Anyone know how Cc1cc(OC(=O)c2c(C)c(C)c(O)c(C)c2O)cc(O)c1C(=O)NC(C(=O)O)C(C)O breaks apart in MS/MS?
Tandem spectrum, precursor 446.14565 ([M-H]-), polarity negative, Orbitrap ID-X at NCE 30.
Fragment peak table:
abundant (> 30 %) at m/z 100.00371 [C3H2NO3-] 144.02994 [C5H6NO4-] 252.08649 [C12H14NO5-] 296.11227.
less abundant (5–30 %) at m/z 149.02414 [C8H5O3-] 151.07614 [C9H11O2-] 167.03468 195.06558 [C10H11O4-] 234.07628 [C12H12NO4-].
low abundance (≤ 5 %) at m/z 177.05508 [C10H9O3-] 234.11325.
